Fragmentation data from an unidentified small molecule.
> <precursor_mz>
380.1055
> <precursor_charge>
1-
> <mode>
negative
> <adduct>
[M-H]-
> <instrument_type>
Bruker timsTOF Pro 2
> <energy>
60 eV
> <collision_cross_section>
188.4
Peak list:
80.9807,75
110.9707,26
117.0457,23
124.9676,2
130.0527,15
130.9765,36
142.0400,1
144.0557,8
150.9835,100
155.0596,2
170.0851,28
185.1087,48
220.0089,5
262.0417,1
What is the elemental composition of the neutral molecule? C18H18F3N3OS. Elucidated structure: c1(C(=O)NC(c2nc3ccccc3[nH]2)C(C)CC)cscc1C(F)(F)F.
